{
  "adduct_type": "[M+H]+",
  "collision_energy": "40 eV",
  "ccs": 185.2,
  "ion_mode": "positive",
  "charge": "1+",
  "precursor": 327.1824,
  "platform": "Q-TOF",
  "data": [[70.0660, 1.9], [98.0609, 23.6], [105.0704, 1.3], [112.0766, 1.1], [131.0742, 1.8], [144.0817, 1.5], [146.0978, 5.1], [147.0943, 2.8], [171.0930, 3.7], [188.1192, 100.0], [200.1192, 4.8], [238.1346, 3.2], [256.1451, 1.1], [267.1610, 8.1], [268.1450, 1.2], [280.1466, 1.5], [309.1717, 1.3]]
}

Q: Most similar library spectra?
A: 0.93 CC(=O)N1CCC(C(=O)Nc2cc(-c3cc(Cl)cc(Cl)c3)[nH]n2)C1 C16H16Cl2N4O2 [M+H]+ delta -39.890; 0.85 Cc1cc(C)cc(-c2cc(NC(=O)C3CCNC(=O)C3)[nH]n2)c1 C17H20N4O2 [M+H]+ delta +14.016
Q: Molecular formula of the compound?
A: C18H22N4O2
Q: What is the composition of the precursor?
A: C18H23N4O2+
Q: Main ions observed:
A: 267.1610 C16H19N4+; 200.1192 C12H14N3+; 188.1192 C11H14N3+; 171.0930 C11H11N2+; 98.0609 C5H8NO+
Q: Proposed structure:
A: CC(=O)N1CCC(C(=O)Nc2cc(-c3cc(C)cc(C)c3)n[nH]2)C1
